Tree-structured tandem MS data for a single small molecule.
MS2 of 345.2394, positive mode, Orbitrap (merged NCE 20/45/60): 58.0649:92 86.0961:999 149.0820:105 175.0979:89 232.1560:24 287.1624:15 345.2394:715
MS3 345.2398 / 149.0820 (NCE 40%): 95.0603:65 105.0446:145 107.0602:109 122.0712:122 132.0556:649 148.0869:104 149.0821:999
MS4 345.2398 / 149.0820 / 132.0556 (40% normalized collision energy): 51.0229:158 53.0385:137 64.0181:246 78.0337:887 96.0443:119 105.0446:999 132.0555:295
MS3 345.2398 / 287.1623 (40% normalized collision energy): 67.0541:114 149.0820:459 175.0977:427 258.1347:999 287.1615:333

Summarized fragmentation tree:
C18H29N6O+, minus C11H20N2O gives C7H9N4+, minus H3N gives C7H6N3+
C18H29N6O+, minus C4H10 gives C14H19N6O+
Adduct	[M+H]+
Formula	C18H28N6O
Smiles	CCN(CC)CC(=O)NCC1CC(Nc2ncnc3cc(C)[nH]c23)C1
